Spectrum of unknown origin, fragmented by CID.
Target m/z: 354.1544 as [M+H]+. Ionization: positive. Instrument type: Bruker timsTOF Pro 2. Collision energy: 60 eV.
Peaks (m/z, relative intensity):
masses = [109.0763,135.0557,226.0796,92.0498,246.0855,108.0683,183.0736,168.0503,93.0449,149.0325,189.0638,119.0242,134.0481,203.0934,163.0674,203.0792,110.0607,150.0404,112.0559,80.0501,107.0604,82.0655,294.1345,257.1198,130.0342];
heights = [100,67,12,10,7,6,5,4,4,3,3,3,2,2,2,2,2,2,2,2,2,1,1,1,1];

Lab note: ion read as [M+H]+, so M = 354.1544 - 1.0073 = 353.1471 Da.
Formula: C16H18F3N5O, +2.2 ppm, RDBE 9 (one of 54 candidates at 10 ppm).
Candidate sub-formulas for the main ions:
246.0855 C10H11F3N3O+, loss of C6H8N2
226.0796 C10H10F2N3O+, loss of C6H9FN2
135.0557 C7H7N2O+, loss of C9H12F3N3
109.0763 C6H9N2+, loss of C10H10F3N3O
93.0449 C5H5N2+, loss of C11H14F3N3O
92.0498 C6H6N+, loss of C10H13F3N4O
Observed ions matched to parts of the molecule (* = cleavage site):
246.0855 *C(=O)NCC1CCc2nc(C(F)(F)F)cn2C1
135.0557 *C(=O)Nc1ccnc(C)c1
109.0763 *Nc1ccnc(C)c1
93.0449 *Nc1ccnc(*)c1
Top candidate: 1-(2-methylpyridin-4-yl)-3-{[2-(trifluoromethyl)-5H,6H,7H,8H-imidazo[1,2-a]pyridin-6-yl]methyl}urea, C16H18F3N5O, SMILES Cc1cc(NC(=O)NCC2CCc3nc(C(F)(F)F)cn3C2)ccn1
